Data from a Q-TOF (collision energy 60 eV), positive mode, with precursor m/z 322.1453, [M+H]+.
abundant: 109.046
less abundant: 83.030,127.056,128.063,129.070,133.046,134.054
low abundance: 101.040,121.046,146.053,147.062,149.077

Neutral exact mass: 321.1376
Which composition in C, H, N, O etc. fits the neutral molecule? C17H20FNO4
Rings/DBs: 8
Predicted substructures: amide; alcohol; benzene ring; aryl fluoride
Structural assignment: O=C(NC1CC(c2ccccc2F)C1)C1=CC(O)C(O)C(O)C1
